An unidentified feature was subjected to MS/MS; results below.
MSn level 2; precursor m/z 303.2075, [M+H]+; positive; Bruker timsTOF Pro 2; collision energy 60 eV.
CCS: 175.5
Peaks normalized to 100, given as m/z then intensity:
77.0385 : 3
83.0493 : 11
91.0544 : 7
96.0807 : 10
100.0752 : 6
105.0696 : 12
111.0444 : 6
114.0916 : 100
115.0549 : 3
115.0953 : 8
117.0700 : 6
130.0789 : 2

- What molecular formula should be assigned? C18H26N2O2
- Structure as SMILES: C1(C)(C)CN(C(=O)CCCCC(=O)NC)C1c1ccccc1
